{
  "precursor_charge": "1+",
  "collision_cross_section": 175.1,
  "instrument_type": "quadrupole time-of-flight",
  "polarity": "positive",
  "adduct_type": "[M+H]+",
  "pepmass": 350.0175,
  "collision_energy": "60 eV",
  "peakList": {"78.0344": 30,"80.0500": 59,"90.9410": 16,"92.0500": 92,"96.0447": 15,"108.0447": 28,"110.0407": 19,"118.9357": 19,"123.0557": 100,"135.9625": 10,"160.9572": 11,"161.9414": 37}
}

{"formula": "C12H10ClF2N3O3S", "smiles": "O=C(NCc1cccnc1OCC(F)F)c1snc(O)c1Cl"}
